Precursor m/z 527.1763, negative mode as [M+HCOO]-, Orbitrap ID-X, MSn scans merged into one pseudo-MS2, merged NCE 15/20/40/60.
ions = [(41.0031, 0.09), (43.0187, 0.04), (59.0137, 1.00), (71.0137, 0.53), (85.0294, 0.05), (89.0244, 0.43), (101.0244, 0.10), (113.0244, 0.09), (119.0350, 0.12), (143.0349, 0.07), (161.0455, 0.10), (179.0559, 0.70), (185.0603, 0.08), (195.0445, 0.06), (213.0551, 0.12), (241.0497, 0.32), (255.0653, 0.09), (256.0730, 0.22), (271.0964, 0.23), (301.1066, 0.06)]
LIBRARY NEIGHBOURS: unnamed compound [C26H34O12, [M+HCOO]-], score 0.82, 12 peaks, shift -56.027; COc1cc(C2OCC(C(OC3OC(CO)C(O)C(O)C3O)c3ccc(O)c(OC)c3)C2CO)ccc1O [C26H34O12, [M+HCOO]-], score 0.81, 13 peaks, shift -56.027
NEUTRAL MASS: 482.1788
FORMULA: C23H30O11
PRECURSOR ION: C24H31O13-
DIAGNOSTIC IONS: 113.0244 = hexuronic-acid or hexose ring fragment; 59.0137 = acetate or sugar cross-ring ion
SMILES: COc1cc(C(CO)C(OC2OC(CO)C(O)C(O)C2O)c2ccc(O)c(OC)c2)ccc1O
